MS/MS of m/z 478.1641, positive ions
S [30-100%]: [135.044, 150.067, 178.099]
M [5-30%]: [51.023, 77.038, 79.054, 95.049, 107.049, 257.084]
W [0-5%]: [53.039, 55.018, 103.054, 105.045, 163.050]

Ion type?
[M+NH4]+
MONOISOTOPIC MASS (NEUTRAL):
460.1304
Formulas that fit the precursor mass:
C22H24N2O7S (-0.3 ppm), C18H20F4N6O2S (-0.4 ppm), C26H16F4N4 (-1.8 ppm), C14H28F3O11P (-4.0 ppm), C19H26Cl2N4O5 (+4.9 ppm); 174 CHNOPSFCl formulas within 5 ppm
MolecularFormula:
C22H24N2O7S
RDBE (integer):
12
Please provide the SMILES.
CCOc1cc(C(CS(C)(=O)=O)N2C(=O)c3cccc(NC(C)=O)c3C2=O)ccc1OC
Q: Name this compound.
Apremilast
Instrument:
Orbitrap ID-X, MSn scans merged into one pseudo-MS2
Which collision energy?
stepped or merged NCE 15/20/40/60
